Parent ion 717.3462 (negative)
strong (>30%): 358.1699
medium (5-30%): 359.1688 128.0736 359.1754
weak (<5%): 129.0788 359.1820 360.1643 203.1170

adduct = [2M-H]-
formula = C17H29NO5S
groups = carboxylic acid; amide; sulfone; pyrrolidine
smiles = CC(C)C(C(=O)N1CCC(C)(C(=O)O)C1)S(=O)(=O)C1CCCCC1
name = 1-[2-(cyclohexanesulfonyl)-3-methylbutanoyl]-3-methylpyrrolidine-3-carboxylic acid
instrument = Bruker timsTOF Pro 2
collision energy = 40 eV
ccs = 260.6
